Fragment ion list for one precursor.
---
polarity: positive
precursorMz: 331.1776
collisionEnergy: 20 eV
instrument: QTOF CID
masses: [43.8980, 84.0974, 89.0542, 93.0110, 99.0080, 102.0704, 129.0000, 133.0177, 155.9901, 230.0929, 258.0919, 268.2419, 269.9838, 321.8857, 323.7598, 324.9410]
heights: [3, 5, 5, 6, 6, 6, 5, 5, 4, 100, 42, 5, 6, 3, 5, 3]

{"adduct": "[M+H]+", "formula": "C17H22N4O3", "smiles": "CCN(CC(=O)NC(C)(C)C)C(=O)c1cc(-c2ccccn2)no1"}
